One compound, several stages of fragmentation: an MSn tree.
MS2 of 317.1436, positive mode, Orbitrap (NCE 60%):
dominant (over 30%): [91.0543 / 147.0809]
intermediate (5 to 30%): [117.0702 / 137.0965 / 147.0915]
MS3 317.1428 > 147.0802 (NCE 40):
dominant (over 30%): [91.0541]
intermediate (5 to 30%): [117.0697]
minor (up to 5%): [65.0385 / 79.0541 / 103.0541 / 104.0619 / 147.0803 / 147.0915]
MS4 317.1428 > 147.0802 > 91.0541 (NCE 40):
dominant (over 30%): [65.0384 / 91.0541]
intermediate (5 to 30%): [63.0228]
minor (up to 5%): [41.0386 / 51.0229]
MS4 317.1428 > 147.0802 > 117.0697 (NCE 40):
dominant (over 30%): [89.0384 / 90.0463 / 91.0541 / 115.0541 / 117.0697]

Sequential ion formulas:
C16H21N4OS+ -(C6H10N4S)-> C10H11O+ -(C3H4O)-> C7H7+
C16H21N4OS+ -(C6H10N4S)-> C10H11O+ -(CH2O)-> C9H9+
What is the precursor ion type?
[M+H]+
Which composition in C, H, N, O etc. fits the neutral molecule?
C16H20N4OS
2D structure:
CCCc1ccc(C(=O)N2CCN(c3cnsn3)CC2)cc1
